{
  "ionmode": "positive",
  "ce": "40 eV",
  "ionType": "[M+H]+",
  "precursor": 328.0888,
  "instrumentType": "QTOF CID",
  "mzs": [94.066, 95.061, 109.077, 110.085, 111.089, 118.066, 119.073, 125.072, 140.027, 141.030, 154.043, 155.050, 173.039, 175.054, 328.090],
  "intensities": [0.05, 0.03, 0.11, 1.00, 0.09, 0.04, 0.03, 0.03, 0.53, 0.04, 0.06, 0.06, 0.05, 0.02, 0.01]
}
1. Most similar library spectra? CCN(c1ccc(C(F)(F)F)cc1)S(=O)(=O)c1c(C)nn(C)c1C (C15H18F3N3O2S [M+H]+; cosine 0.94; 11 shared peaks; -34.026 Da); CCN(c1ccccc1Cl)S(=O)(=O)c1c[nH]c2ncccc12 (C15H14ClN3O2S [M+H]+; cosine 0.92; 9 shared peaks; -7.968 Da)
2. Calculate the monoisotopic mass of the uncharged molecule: 327.0808
3. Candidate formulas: C17H11F2N3O2 (-1.3 ppm), C14H18ClN3O2S (+2.1 ppm), C12H17N5O2S2 (-2.6 ppm), C9H12F3N5O5 (+7.6 ppm), C14H15ClFN3O3 (+8.9 ppm); 72 CHNOPSFCl formulas within 10 ppm
4. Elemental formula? C14H18ClN3O2S
5. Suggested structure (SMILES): CCN(c1ccccc1Cl)S(=O)(=O)c1c(C)nn(C)c1C
